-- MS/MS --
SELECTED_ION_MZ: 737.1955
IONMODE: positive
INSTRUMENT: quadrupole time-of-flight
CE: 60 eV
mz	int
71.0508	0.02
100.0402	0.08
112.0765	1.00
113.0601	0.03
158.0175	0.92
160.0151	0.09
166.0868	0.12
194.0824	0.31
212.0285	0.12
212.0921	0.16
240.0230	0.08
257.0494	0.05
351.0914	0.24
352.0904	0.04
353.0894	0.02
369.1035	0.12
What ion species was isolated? [2M+H]+. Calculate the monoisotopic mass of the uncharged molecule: 368.0939. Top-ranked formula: C17H18ClFN2O4. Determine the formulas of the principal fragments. 212.0921 C10H14NO4+, 113.0601 C6H9O2+, 112.0765 C6H10NO+, 100.0402 C4H6NO2+. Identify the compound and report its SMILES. O=C(O)CC1CC(NC(=O)C2CC(=O)N(c3ccc(Cl)c(F)c3)C2)C1.
